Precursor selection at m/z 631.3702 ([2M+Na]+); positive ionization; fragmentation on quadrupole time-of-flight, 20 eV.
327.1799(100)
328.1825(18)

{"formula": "C16H24N4O2"}
